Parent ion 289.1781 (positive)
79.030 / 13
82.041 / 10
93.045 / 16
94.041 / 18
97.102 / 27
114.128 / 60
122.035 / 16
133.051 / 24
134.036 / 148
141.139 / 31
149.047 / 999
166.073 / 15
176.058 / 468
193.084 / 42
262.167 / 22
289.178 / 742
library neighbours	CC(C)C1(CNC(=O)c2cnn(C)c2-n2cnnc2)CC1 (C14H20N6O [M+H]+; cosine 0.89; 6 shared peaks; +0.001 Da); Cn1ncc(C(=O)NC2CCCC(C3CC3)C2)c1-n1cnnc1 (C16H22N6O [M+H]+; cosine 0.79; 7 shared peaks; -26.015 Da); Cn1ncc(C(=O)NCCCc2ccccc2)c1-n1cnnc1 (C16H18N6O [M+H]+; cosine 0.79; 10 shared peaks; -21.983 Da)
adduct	[M+H]+
candidate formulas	C14H20N6O (+3.3 ppm), C11H24N6OS (-8.4 ppm), C15H25FO4 (-9.9 ppm); 15 CHNOPSFCl formulas within 10 ppm
formula	C14H20N6O
fragments	176.058 C7H6N5O+, 134.036 C6H4N3O+, 114.128 C7H16N+
groups	amide, pyrazole
smiles	CC(C)CC1CC1NC(=O)c1cnn(C)c1-n1cnnc1
instrument	Bruker timsTOF Pro 2
collision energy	stepped 20/40/60 eV
ccs	177.1
